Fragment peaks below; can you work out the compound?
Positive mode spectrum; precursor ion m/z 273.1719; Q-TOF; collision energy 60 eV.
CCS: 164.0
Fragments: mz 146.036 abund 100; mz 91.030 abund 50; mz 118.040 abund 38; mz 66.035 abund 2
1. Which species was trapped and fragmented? [M+H]+
2. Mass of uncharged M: 272.1637
3. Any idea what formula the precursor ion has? C15H21N4O+
4. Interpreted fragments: 146.036 C7H4N3O+; 118.040 C6H4N3+
5. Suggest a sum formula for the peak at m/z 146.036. C7H4N3O+
6. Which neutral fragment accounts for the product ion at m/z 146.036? C8H17N
7. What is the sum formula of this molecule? C15H20N4O
8. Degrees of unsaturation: 8
9. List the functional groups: amide, pyrrolidine, pyrazole, pyrimidine
10. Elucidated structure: CC(C)CC1CCN(C(=O)c2cc3ncccn3n2)C1
